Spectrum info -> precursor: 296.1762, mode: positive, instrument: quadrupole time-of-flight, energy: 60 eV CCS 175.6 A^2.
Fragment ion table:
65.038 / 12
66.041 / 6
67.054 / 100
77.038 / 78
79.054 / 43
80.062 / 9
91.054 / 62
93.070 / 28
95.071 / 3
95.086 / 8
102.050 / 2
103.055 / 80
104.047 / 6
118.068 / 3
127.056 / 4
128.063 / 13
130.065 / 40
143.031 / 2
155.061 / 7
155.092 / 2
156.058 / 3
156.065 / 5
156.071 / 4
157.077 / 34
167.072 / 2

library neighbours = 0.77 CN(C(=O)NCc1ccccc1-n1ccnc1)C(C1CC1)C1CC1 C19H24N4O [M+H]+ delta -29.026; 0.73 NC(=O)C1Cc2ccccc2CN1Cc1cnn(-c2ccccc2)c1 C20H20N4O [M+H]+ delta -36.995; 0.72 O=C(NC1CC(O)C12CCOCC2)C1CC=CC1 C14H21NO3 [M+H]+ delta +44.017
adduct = [M+H]+
neutral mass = 295.1685
formula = C18H21N3O
fragments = 157.077 C10H9N2+; 93.070 C7H9+; 91.054 C7H7+; 80.062 C6H8+; 79.054 C6H7+; 77.038 C6H5+; 67.054 C5H7+; 65.038 C5H5+
diagnostic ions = 77.038 = phenyl
groups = amide; benzene ring; pyrazole
smiles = O=C(Cn1cc(-c2ccccc2)cn1)NC(C1CC1)C1CC1
